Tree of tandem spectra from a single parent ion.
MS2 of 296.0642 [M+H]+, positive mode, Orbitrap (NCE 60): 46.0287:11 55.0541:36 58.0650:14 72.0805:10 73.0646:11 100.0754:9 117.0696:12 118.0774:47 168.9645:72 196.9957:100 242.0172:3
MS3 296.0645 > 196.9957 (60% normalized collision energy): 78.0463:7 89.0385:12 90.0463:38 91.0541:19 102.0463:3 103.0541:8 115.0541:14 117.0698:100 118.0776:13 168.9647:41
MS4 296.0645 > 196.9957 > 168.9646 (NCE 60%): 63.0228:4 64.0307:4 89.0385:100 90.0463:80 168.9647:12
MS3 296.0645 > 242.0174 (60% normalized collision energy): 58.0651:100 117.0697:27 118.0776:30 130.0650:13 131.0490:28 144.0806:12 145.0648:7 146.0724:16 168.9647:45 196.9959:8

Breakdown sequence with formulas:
C14H19BrNO+ -(C5H9NO)-> C9H10Br+ -(C2H4)-> C7H6Br+
C14H19BrNO+ -(C4H6)-> C10H13BrNO+
1. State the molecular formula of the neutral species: C14H18BrNO
2. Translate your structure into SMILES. CC1(C)COC(C(C)(C)c2ccc(Br)cc2)=N1
